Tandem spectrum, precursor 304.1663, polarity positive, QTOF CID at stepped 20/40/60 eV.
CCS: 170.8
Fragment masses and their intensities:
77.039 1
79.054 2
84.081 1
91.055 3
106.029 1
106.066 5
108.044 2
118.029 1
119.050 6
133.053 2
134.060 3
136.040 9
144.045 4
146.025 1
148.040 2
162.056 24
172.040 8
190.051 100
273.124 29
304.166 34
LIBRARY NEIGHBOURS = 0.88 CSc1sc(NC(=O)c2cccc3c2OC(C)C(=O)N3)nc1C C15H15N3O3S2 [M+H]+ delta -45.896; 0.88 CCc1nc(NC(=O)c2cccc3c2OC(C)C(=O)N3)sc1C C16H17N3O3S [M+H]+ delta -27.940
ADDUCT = [M+H]+
NEUTRAL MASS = 303.1583
FORMULA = C16H21N3O3
FRAGMENTS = 273.124 C15H17N2O3+, 190.051 C10H8NO3+, 172.040 C10H6NO2+, 162.056 C9H8NO2+, 136.040 C7H6NO2+
GROUPS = amide; lactam; secondary amine; benzene ring; piperidine
SMILES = N(C)C1CCCN(C(=O)c2cccc3c2OC(C)C(=O)N3)C1
